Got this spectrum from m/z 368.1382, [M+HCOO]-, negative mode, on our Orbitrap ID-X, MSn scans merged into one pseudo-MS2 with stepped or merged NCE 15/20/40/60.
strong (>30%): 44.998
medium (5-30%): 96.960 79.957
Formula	C16H22ClN3O2
Smiles	CC(Cc1cccc(Cl)c1)C(=O)N1CCCN(C(N)=O)CC1
